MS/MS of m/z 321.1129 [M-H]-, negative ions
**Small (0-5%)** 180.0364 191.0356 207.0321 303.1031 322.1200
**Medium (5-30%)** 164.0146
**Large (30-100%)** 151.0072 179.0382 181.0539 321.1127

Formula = C15H19ClN4O2
Fragments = 303.1031 C15H16ClN4O-; 181.0539 C9H10ClN2-; 179.0382 C9H8ClN2-; 151.0072 C7H4ClN2-
Groups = amide, aniline nitrogen, urea, benzene ring, aryl chloride
Smiles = C1CC1Nc1ccc(Cl)cc1NC(=O)CN1CCCNC1=O
Instrument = Bruker timsTOF Pro 2
Collision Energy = 20/40/60 eV combined
Ccs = 178.7
